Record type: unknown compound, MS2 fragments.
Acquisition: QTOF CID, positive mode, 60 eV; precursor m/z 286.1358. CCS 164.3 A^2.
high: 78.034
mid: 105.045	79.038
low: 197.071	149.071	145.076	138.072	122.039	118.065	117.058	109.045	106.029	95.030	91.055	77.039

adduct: [M+H]+
formula: C16H16FN3O
smiles: O=C(c1ccccn1)N1CCN(c2ccccc2F)CC1
